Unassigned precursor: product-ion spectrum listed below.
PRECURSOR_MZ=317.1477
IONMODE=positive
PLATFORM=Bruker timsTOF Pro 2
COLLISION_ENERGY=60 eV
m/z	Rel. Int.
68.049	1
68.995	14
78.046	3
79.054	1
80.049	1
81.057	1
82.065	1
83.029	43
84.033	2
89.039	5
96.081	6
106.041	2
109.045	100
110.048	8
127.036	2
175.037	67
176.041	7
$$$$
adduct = [M+H]+
neutral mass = 316.1399
precursor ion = C15H20F3N2O2+
fragments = 175.037 C8H6F3O+; 96.081 C6H10N+; 89.039 C7H5+; 78.046 C6H6+; 68.995 CF3+
formula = C15H19F3N2O2
rdbe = 6
groups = amide, tertiary amine, benzene ring, piperidine, trifluoromethyl
smiles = NC(=O)CC1CCCN(Cc2cccc(OC(F)(F)F)c2)C1
name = 2-(1-{[3-(trifluoromethoxy)phenyl]methyl}piperidin-3-yl)acetamide
